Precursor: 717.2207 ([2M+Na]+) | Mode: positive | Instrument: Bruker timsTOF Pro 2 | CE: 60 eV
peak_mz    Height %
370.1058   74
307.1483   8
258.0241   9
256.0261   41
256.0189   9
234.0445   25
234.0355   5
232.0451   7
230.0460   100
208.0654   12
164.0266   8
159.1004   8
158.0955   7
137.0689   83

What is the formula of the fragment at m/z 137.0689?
C5H10N2NaO+
Which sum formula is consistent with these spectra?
C16H18ClN5O2
What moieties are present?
amide, urea, benzene ring, pyrazole, aryl chloride
Translate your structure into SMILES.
C=CCNC(=O)CNC(=O)Nc1nn(-c2ccccc2Cl)cc1C
